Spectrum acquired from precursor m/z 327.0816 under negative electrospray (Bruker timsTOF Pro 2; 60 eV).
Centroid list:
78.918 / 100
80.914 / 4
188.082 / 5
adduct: [M-H]-
formula: C13H21BrN4O
smiles: c1(C(C)C)n[nH]c(C(=O)N2CCCC(NC)C2)c1Br
